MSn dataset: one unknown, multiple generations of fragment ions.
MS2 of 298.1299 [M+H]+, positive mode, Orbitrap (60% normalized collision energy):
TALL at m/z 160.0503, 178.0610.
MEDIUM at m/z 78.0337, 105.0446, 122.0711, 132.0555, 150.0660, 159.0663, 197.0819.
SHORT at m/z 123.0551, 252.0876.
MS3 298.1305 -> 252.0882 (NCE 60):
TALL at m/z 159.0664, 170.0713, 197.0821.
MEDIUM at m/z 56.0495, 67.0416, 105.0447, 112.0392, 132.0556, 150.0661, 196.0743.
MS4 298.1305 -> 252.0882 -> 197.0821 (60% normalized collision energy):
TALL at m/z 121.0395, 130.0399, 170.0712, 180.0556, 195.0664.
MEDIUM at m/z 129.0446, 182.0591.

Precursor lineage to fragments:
C15H16N5O2+ -(C2H6O)-> C13H10N5O+ -(C2HNO)-> C11H9N4+
{"formula": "C15H15N5O2", "smiles": "c12nc(C)ccn1ncc2C(=O)Nc1cccnc1OCC"}
